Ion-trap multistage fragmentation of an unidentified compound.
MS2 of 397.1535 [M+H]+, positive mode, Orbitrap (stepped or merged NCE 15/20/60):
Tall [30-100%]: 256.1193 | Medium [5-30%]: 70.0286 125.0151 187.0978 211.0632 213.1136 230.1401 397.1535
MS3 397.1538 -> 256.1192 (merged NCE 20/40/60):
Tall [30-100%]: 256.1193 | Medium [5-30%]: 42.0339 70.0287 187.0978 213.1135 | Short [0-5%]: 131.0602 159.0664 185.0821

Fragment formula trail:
C20H22ClN6O+ -(C7H8ClN)-> C13H14N5O+
- Predicted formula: C20H21ClN6O
- In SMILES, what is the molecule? O=C(NCCn1nc(-c2cnccn2)cc1C1CC1)NCc1ccc(Cl)cc1
